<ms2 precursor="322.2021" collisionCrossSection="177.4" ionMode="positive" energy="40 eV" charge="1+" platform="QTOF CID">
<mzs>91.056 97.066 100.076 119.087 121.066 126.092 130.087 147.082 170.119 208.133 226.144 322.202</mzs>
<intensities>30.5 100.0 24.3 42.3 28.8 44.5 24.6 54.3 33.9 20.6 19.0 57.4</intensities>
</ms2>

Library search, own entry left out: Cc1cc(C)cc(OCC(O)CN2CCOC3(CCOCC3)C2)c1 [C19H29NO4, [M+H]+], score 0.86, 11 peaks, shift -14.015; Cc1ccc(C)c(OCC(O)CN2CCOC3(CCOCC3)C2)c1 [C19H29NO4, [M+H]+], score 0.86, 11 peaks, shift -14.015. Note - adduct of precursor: [M+H]+. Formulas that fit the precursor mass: C18H27NO4 (+2.5 ppm), C16H29F2NOS (+3.2 ppm), C19H28FNS (+6.8 ppm), C13H25F2N5O2 (-8.7 ppm); 15 CHNOPSFCl formulas within 10 ppm. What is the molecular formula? C18H27NO4. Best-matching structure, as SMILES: Cc1ccccc1OCC(O)CN1CCOC2(CCOCC2)C1.
